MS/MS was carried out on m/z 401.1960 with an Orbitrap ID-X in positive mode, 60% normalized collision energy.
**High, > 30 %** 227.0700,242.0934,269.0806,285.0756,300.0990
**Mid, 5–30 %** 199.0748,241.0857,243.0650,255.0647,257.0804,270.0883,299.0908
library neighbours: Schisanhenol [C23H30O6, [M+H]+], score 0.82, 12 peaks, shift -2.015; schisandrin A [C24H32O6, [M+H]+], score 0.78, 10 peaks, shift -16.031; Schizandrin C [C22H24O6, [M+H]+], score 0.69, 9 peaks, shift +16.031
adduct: [M+H]+
neutral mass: 400.1886
formula: C23H28O6
fragments: 300.0990 C17H16O5+; 285.0756 C16H13O5+; 270.0883 C16H14O4+; 269.0806 C16H13O4+; 242.0934 C15H14O3+
class: Phenylpropanoids and polyketides > Tannins > Hydrolyzable tannins
np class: Shikimates and Phenylpropanoids; Lignans
name: Schisandrin B
smiles: COc1cc2c(c(OC)c1OC)-c1c(cc3c(c1OC)OCO3)CC(C)C(C)C2
reported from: Schisandra chinensis, Schisandra sphenanthera, Schisandra rubriflora, among others
